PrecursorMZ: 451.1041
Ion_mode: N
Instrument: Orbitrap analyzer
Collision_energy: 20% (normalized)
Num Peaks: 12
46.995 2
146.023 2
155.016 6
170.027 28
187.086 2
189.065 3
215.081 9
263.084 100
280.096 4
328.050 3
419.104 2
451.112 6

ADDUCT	[M-H]-
NEUTRAL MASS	452.1107
FORMULA	C20H25ClN4O2S2
SMILES	CCCSc1ncc(Cl)c(C(=O)NC(CCSC)C(=O)Nc2ccc(C)cc2)n1
